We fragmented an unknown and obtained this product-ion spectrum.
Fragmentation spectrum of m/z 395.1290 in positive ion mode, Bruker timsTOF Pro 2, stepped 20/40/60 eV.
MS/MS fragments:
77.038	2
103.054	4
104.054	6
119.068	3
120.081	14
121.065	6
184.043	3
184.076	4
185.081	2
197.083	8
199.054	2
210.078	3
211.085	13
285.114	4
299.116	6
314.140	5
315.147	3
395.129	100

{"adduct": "[M+H]+", "formula": "C19H18N6O2S", "name": "3-methyl-4-[({3-phenyl-[1,2,4]triazolo[4,3-b]pyridazin-6-yl}amino)methyl]benzene-1-sulfonamide", "smiles": "c12ccc(NCc3ccc(S(N)(=O)=O)cc3C)nn1c(-c1ccccc1)nn2"}
